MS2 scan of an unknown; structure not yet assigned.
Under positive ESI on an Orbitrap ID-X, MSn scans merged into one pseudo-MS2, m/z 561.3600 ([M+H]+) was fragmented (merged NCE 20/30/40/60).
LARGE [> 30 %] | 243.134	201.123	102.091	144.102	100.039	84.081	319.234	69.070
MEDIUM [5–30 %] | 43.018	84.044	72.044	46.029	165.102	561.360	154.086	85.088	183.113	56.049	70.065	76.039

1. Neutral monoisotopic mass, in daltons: 560.3534
2. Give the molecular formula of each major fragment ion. 243.134 C11H19N2O4+; 201.123 C9H17N2O3+; 102.091 C5H12NO+
3. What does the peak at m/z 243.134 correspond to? C11H19N2O4+
4. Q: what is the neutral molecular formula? C25H48N6O8
5. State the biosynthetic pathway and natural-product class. Fatty acids > Fatty amides > N-acyl amines
6. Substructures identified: amide; primary amine
7. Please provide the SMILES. CC(=O)N(O)CCCCCNC(=O)CCC(=O)N(O)CCCCCNC(=O)CCC(=O)N(O)CCCCCN
8. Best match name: deferoxamine
9. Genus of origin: Streptomyces
